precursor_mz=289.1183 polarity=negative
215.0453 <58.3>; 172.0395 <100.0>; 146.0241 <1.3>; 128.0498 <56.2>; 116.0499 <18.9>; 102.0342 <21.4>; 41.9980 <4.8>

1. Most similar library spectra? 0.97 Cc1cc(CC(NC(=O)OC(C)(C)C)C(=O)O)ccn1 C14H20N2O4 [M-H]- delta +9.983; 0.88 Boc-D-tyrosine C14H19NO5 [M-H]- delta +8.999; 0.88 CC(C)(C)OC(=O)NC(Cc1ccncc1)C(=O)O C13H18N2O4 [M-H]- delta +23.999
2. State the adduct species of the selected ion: [M-H]-
3. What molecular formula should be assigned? C15H18N2O4
4. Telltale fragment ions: 41.9980 = cyanate
5. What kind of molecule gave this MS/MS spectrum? Organic acids and derivatives / Carboxylic acids and derivatives
6. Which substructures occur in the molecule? carboxylic acid, nitrile, carbamate, benzene ring
7. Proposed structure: CC(C)(C)OC(=O)NC(Cc1ccc(C#N)cc1)C(=O)O
8. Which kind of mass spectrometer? Orbitrap ID-X
9. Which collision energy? merged NCE 15/20/60
